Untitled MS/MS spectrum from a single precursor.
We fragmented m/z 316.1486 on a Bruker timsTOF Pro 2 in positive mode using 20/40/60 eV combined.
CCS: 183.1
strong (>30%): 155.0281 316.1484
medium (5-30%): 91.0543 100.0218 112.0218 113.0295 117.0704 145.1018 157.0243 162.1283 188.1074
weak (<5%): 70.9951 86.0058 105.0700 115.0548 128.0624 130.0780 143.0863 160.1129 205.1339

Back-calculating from [M+H]+, 316.1486 - 1.0073 yields a neutral mass of 315.1413 Da.
10 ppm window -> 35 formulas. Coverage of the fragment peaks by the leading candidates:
C14H22FN3O2S -1.1 ppm, 96%
C17H21N3OS +2.5 ppm, 96%
C14H25N3OS2 -8.2 ppm, 90%
Equal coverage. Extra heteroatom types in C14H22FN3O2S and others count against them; C17H21N3OS stands (+2.5 ppm, RDBE 9).
Breaking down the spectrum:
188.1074 C12H14NO+, loss of C5H8N2S
162.1283 C11H16N+, loss of C6H6N2OS
155.0281 C6H7N2OS+, loss of C11H15N
145.1018 C11H13+, loss of C6H9N3OS
117.0704 C9H9+, loss of C8H13N3OS
113.0295 C5H7NS+, loss of C12H15N2O
112.0218 C5H6NS+, loss of C12H16N2O
100.0218 C4H6NS+, loss of C13H16N2O
91.0543 C7H7+, loss of C10H15N3OS; benzyl/tropylium
Possible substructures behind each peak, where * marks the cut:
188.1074 *C(=O)N1CCC(Cc2ccccc2)C1
162.1283 *N1CCC(Cc2ccccc2)C1
155.0281 *C(=O)NCc1cnc(C)s1
145.1018 *CCC(C*)Cc1ccccc1
What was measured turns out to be Cc1ncc(CNC(=O)N2CCC(Cc3ccccc3)C2)s1, i.e. C17H21N3OS.
